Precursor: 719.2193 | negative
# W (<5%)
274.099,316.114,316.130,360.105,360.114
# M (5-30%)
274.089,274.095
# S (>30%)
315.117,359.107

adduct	[2M-H]-
formula	C18H20N2O4S
precursor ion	C36H39N4O8S2-
name	2-({[1-(3-methoxyphenyl)cyclopentyl]formamido}methyl)-1,3-thiazole-4-carboxylic acid
smiles	C(NC(=O)C1(c2cccc(OC)c2)CCCC1)c1nc(C(=O)O)cs1
instrument	Bruker timsTOF Pro 2
collision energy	40 eV
ccs	257.5
